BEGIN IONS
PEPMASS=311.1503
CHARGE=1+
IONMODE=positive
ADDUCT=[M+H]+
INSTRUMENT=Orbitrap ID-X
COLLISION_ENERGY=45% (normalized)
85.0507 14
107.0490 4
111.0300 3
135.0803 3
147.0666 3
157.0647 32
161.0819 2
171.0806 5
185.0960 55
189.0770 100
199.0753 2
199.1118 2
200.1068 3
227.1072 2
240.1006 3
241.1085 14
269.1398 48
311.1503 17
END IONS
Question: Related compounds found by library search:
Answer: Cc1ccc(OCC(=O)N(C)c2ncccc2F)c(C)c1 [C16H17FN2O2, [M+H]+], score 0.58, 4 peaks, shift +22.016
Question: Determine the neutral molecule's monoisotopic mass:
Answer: 310.1430
Question: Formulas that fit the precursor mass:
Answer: C17H18N4O2 (+0.2 ppm), C9H19F5N4O2 (+0.7 ppm), C13H23FO7 (+0.8 ppm), C14H27FO2S2 (-2.0 ppm), C12H18F4N4O (+4.4 ppm); 16 CHNOPSFCl formulas within 5 ppm
Question: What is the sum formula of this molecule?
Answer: C17H18N4O2
Question: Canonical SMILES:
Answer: CCOc1ccc(C2C3=C(CCCC3=O)Nc3ncnn32)cc1
